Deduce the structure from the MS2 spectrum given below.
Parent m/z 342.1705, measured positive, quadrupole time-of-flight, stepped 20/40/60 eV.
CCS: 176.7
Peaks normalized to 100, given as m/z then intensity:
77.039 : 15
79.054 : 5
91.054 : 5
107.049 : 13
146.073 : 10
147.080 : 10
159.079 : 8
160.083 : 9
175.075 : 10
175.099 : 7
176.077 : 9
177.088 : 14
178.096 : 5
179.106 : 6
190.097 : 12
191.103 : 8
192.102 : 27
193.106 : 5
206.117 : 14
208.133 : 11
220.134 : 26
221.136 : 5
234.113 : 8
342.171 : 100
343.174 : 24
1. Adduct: [M+H]+
2. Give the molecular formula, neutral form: C20H23NO4
3. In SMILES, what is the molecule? C1CN(C(=O)COc2ccccc2)CCc2cc(OC)c(OC)cc21
